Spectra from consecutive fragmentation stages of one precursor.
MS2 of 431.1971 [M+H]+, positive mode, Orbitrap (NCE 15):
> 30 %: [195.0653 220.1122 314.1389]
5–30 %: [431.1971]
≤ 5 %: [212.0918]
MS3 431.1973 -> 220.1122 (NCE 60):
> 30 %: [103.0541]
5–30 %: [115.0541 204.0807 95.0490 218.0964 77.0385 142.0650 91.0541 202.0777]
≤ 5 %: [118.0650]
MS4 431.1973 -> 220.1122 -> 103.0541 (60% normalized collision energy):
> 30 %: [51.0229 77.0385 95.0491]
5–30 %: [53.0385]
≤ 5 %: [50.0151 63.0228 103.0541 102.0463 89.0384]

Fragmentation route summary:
C26H27N2O4+ -(C10H13NO4)-> C16H14N+ -(C8H7N)-> C8H7+
Question: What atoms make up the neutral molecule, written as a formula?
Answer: C26H26N2O4
Question: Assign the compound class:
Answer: Indoles and derivatives
Question: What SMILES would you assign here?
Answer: [nH]1cc(C(CNC(=O)c2cc(OC)c(OC)c(OC)c2)c2ccccc2)c2ccccc12
